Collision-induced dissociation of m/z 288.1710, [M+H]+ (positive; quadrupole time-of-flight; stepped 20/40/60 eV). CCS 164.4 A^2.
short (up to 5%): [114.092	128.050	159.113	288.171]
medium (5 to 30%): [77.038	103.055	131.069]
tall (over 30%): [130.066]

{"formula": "C16H21N3O2", "smiles": "c1cc2c(CN3CCCC3(COC)C(N)=O)cccc2[nH]1"}
